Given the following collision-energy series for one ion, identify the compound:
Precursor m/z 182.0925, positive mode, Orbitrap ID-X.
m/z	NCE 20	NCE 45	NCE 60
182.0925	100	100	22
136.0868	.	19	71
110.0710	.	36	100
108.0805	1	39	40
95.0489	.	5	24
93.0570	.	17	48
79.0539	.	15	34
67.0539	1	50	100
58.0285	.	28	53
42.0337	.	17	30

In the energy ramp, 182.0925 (C8H12N3O2+) starts as the base peak and 67.0539 (C5H7+) ends as it.
- Precursor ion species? [M+H]+
- What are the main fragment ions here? 136.0868 C7H10N3+; 110.0710 C5H8N3+; 67.0539 C5H7+
- Formula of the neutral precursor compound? C8H11N3O2
- Any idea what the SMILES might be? Cn1nnc2c1CC(C(=O)O)CC2
